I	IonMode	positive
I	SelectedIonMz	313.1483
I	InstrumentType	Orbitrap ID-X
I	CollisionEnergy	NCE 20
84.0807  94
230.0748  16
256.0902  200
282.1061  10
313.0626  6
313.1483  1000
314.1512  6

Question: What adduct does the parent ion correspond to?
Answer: [M+H]+
Question: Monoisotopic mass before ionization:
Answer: 312.1409
Question: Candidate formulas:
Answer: C17H20N4S (+0.5 ppm), C16H22ClFN2O (+1.8 ppm), C13H23ClF2N2O2 (-1.9 ppm), C15H27Cl2FO (-4.1 ppm); 16 CHNOPSFCl formulas within 5 ppm
Question: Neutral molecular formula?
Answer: C17H20N4S
Question: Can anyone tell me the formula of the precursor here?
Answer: C17H21N4S+
Question: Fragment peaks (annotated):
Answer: 256.0902 C14H14N3S+; 84.0807 C5H10N+
Question: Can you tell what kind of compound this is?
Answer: Organoheterocyclic compounds > Benzodiazepines
Question: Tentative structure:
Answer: Cc1cc2c(s1)Nc1ccccc1N=C2N1CCN(C)CC1
Question: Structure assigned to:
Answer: olanzapine
